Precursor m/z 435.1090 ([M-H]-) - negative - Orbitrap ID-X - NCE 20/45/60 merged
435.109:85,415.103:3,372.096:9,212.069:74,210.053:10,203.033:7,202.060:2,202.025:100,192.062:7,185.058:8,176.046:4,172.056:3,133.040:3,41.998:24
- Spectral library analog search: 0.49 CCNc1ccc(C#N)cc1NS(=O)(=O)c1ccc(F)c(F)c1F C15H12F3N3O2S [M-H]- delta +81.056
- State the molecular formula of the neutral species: C20H16F4N4O3
- Identify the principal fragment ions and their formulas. 212.069 C11H9F3N-; 210.053 C11H7F3N-; 192.062 C11H8F2N-; 185.058 C10H8F3-; 41.998 CNO-
- What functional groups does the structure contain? amide; benzene ring; pyridine; pyrrolidine; pyrimidine; trifluoromethyl
- Can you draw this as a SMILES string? Cc1cc(C(=O)N2CCC(F)(c3cccc(C(F)(F)F)c3)C2)nc2[nH]c(=O)[nH]c(=O)c12
